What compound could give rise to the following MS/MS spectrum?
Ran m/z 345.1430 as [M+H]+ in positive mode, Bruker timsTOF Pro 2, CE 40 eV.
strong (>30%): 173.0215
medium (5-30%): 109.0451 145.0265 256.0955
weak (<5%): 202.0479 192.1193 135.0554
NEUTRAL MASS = 344.1348
PRECURSOR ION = C16H20F3N2O3+
FRAGMENTS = 256.0955 C13H13F3NO+; 202.0479 C9H7F3NO+; 173.0215 C8H4F3O+; 145.0265 C7H4F3+; 109.0451 C7H6F+
FORMULA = C16H19F3N2O3
RDBE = 7
GROUPS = carboxylic acid; amide; tertiary amine; benzene ring; piperidine; trifluoromethyl
SMILES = CN(CC(=O)O)C1CCN(C(=O)c2cccc(C(F)(F)F)c2)CC1
